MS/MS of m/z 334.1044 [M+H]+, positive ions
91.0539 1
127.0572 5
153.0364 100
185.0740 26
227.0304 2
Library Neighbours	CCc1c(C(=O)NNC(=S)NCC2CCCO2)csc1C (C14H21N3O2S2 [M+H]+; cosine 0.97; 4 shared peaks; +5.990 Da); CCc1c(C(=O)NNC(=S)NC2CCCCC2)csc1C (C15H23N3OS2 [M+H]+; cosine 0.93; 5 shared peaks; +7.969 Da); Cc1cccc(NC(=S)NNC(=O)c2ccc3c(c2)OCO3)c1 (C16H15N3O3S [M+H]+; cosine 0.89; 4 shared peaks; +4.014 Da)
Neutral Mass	333.0970
Formula	C16H19N3OS2
Fragments	185.0740 C8H13N2OS+; 153.0364 C8H9OS+; 127.0572 C7H11S+
Smiles	CCc1c(C(=O)NNC(=S)NCc2ccccc2)csc1C
Instrument	Orbitrap ID-X
Collision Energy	20% (normalized)
